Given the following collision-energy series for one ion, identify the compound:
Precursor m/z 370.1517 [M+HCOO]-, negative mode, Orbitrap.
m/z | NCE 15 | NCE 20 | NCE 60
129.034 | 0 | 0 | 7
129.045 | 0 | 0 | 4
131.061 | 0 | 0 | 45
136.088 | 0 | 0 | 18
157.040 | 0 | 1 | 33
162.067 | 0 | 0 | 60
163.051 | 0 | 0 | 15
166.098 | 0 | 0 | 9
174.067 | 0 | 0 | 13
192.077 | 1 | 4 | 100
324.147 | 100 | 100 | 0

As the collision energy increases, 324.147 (C17H18N5O2-) gives way to 192.077 (C9H10N3O2-) as the dominant ion.
- Exercise: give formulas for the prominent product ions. 324.147 C17H18N5O2-; 192.077 C9H10N3O2-; 174.067 C9H8N3O-; 163.051 C8H7N2O2-; 162.067 C8H8N3O-; 157.040 C9H5N2O-; 136.088 C7H10N3-; 131.061 C8H7N2-
- Which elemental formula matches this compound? C17H19N5O2
- Canonical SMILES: O=C(Cc1ccc2cn[nH]c2c1)Nc1cc(C2CCOCC2)[nH]n1
- Name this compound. 2-(1H-indazol-6-yl)-N-[5-(oxan-4-yl)-1H-pyrazol-3-yl]acetamide
